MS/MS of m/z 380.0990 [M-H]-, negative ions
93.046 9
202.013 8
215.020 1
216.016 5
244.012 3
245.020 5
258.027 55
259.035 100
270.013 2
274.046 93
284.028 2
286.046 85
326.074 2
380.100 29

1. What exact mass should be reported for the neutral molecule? 381.1060
2. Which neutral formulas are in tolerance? C19H16FN5OS (+0.8 ppm), C11H26ClFN3O4PS (+2.2 ppm), C13H24ClF3NO4P (-5.5 ppm), C12H23Cl2F2N3O4 (+7.6 ppm); 132 CHNOPSFCl formulas within 10 ppm
3. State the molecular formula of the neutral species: C19H16FN5OS
4. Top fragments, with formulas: 286.046 C14H9FN3OS-; 274.046 C13H9FN3OS-; 259.035 C13H8FN2OS-; 216.016 C11H5FN2S-; 93.046 C5H5N2-
5. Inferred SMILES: c1cc(-c2cc3nc(CN4CCc5cn[nH]c5C4)[nH]c(=O)c3s2)ccc1F
6. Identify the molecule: 6-(4-fluorophenyl)-2-({1H,4H,5H,6H,7H-pyrazolo[3,4-c]pyridin-6-yl}methyl)-3H,4H-thieno[3,2-d]pyrimidin-4-one
7. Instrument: Bruker timsTOF Pro 2
8. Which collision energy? 40 eV
9. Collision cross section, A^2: 197.2
